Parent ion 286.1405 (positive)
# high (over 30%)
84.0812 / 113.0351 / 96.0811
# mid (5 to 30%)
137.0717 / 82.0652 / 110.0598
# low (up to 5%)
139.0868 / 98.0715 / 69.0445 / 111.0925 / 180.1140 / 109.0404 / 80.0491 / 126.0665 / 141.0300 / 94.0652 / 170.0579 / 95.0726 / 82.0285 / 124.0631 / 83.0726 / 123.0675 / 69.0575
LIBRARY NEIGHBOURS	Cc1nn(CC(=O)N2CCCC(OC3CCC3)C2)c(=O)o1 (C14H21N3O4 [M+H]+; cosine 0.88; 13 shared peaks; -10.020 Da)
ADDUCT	[M+H]+
CANDIDATE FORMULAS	C13H23N3S2 (-0.4 ppm), C18H17F2N (+1.1 ppm), C12H19N3O5 (+2.6 ppm), C15H24ClNS (+5.0 ppm), C7H20ClN7O3 (+5.6 ppm); 23 CHNOPSFCl formulas within 10 ppm
FORMULA	C12H19N3O5
FRAGMENTS	113.0351 C4H5N2O2+, 110.0598 C6H8NO+, 96.0811 C6H10N+, 84.0812 C5H10N+, 82.0652 C5H8N+
DIAGNOSTIC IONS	84.0812 = tetrahydropyridinium (piperidine type)
RDBE	5
SMILES	Cc1nn(CC(=O)N2CCCC(OCCO)C2)c(=O)o1
INSTRUMENT	Bruker timsTOF Pro 2
COLLISION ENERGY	40 eV
CCS	158.2
